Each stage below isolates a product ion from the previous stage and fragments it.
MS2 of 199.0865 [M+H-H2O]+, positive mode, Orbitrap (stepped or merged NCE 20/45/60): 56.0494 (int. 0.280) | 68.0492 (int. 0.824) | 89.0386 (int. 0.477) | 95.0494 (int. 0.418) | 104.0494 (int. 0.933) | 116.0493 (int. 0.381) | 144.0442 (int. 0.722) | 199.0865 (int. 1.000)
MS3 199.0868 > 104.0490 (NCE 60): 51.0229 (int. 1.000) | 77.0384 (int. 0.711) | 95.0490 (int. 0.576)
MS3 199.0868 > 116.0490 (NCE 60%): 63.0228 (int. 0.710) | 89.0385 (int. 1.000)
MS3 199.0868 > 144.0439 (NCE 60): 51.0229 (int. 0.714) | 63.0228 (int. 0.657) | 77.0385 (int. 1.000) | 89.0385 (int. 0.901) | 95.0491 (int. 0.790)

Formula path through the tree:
C12H11N2O+ -(C3H5N)-> C9H6NO+
Q: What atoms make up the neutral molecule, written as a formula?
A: C12H12N2O2
Q: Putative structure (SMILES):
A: CCc1[nH]c(-c2ccccc2)nc1C(=O)O
